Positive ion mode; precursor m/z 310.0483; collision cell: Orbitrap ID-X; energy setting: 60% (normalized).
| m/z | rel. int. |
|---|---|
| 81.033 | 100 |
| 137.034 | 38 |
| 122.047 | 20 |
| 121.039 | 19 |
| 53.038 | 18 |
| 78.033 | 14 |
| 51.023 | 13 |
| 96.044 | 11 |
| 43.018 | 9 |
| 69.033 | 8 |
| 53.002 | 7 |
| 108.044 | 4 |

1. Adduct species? [M+H]+
2. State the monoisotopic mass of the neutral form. 309.0419
3. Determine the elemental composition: C12H11N3O5S
4. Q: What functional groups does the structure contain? sulfonamide, furan
5. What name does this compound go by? N-[(FURAN-2-YL)METHYL]-5-(5-METHYL-1,3,4-OXADIAZOL-2-YL)FURAN-2-SULFONAMIDE
6. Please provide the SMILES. Cc1nnc(-c2ccc(S(=O)(=O)NCc3ccco3)o2)o1
